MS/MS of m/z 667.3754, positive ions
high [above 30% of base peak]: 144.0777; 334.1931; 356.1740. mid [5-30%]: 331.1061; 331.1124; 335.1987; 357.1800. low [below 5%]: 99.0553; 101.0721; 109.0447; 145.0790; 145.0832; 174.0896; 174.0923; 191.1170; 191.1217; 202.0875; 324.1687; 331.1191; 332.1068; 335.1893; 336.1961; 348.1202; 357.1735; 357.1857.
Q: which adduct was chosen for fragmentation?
[2M+H]+
Which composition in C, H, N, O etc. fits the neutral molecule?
C18H24FN3O2
What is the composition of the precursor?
C36H49F2N6O4+
Major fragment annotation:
144.0777 C5H10N3O2+; 109.0447 C7H6F+
Double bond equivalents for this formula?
8
What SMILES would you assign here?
O=C1CN(C(=O)NCC2(c3ccc(F)cc3)CCCCC2)CCN1
Which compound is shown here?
N-{[1-(4-fluorophenyl)cyclohexyl]methyl}-3-oxopiperazine-1-carboxamide
Instrument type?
Bruker timsTOF Pro 2
Which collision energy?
40 eV
Collision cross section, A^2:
253.1
